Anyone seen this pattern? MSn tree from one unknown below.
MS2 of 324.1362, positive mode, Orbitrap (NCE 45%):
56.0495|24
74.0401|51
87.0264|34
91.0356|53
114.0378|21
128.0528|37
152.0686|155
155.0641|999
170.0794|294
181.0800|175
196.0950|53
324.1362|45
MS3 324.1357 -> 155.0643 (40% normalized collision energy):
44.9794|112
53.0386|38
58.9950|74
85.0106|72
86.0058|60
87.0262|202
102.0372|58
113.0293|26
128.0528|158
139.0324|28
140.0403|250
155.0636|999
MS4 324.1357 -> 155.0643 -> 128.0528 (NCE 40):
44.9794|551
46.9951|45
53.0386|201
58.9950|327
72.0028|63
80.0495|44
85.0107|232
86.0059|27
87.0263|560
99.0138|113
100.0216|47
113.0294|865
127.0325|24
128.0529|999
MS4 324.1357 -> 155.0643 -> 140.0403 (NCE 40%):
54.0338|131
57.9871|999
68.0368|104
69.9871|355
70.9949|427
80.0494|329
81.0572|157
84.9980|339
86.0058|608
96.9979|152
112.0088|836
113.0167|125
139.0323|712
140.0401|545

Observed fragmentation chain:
C13H21F3N3OS+ -(C6H10F3NO)-> C7H11N2S+ -(CHN)-> C6H10NS+
C13H21F3N3OS+ -(C6H10F3NO)-> C7H11N2S+ -(CH3)-> C6H8N2S+
Adduct: [M+H]+
Formula: C13H20F3N3OS
Smiles: CCc1cnc(N2CCN(CC(C)(O)C(F)(F)F)CC2)s1
